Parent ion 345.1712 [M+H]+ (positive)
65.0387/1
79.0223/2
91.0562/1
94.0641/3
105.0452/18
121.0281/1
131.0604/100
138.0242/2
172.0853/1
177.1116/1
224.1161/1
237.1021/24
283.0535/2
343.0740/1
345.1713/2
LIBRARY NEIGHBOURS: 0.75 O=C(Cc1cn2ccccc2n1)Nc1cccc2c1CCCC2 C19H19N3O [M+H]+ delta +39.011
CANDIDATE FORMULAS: C21H20N4O (+0.6 ppm), C11H18F2N10O (+1.8 ppm), C11H26FN4O5P (+4.2 ppm); 53 CHNOPSFCl formulas within 10 ppm
FORMULA: C21H20N4O
PRECURSOR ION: C21H21N4O+
FRAGMENTS: 237.1021 C15H13N2O+, 131.0604 C8H7N2+, 105.0452 C6H5N2+
SMILES: c1cncc(CNCc2ccc(OCc3cn4ccccc4n3)cc2)c1
INSTRUMENT: Bruker timsTOF Pro 2
COLLISION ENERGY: stepped 20/40/60 eV
CCS: 175.8
